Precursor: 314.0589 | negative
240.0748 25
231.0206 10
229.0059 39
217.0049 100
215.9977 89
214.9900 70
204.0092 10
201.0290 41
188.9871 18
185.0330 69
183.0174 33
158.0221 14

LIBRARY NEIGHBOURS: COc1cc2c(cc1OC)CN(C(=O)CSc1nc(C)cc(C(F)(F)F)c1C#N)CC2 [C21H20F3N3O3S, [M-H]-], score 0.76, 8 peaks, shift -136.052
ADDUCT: [M-H]-
CANDIDATE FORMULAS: C16H6FN7 (-2.2 ppm), C13H12F3N3OS (+2.7 ppm), C9H12F3N3O6 (-5.2 ppm), C9H19FN3O2PS2 (+6.8 ppm), C12H10N7O2P (+8.9 ppm); 64 CHNOPSFCl formulas within 10 ppm
FORMULA: C13H12F3N3OS
SMILES: Cc1cc(C(F)(F)F)c(C#N)c(SCC(=O)NC2CC2)n1
INSTRUMENT: Bruker timsTOF Pro 2
COLLISION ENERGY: 40 eV
CCS: 162.9
